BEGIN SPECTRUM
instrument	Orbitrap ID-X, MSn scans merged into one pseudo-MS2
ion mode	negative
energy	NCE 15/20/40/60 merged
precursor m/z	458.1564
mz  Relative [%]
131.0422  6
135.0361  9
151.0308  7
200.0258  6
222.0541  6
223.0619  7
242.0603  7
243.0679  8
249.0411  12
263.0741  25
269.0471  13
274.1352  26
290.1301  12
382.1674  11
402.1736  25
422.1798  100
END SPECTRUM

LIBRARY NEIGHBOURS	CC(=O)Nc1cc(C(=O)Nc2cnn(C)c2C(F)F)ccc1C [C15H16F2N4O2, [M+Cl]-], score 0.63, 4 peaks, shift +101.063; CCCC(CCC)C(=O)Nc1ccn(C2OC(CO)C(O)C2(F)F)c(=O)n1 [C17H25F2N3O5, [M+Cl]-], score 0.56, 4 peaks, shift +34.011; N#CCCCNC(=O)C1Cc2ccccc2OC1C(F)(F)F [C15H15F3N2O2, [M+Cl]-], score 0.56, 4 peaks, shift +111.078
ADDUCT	[M+Cl]-
FORMULA	C20H24F3N5O2
FRAGMENTS	422.1798 C20H23F3N5O2-, 402.1736 C20H22F2N5O2-, 382.1674 C20H21FN5O2-
SMILES	CC1CCCCN1CC(=O)Nc1ccc(F)c(NC(=O)c2cnn(C)c2C(F)F)c1
